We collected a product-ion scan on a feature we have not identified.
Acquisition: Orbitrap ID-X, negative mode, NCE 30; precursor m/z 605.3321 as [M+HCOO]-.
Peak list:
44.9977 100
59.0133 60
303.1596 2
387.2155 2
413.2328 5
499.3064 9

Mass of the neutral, [M+HCOO]- basis: 605.3321 - 44.9982 = 560.3339 Da
Entry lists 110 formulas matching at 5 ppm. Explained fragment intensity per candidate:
C29H40N10O2 +0.6 ppm, 100%
C33H49FO4S +0.6 ppm, 100%
C26H49FN6O2S2 -0.6 ppm, 100%
C26H41FN10O3 -1.5 ppm, 100%
C32H48O8 -1.8 ppm, 100%
Candidate C32H48O8 preferred (-1.8 ppm, RDBE 9); candidates such as C29H40N10O2 achieve the same coverage only with more heteroatom kinds.
Product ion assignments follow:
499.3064 C30H43O6-, loss of C3H6O4
413.2328 C25H33O5-, loss of C8H16O5
59.0133 C2H3O2-, loss of C31H46O8; acetate or sugar cross-ring ion
44.9977 CHO2-, loss of C32H48O8
Structural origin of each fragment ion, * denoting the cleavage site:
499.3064 *C(C)(C)C=CC(=O)C(C)(O)C1C(O)CC2(C)C3CC=C4C(CC(O)C(O)C4(C)C)C3(C)C(=O)CC12C
59.0133 *OC(C)=O
Which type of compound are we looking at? Lipids and lipid-like molecules / Steroids and steroid derivatives
Result: CUCURBITACIN Q1 | C32H48O8 | CC(=O)OC(C)(C)C=CC(=O)C(C)(O)C1C(O)CC2(C)C3CC=C4C(CC(O)C(O)C4(C)C)C3(C)C(=O)CC12C
